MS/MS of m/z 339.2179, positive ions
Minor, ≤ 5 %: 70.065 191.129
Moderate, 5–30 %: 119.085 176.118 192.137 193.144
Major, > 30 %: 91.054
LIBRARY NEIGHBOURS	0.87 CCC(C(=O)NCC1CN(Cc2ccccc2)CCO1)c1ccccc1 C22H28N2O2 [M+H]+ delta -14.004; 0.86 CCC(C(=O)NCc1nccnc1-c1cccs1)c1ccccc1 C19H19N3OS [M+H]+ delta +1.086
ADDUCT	[M+H]+
FORMULA	C20H26N4O
FRAGMENTS	193.144 C10H17N4+; 192.137 C10H16N4+; 176.118 C10H14N3+; 119.085 C9H11+; 91.054 C7H7+
SMILES	CCC(C(=O)NCc1cc(C)nc(N2CCCC2)n1)c1ccccc1
INSTRUMENT	Orbitrap ID-X
COLLISION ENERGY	NCE 60%
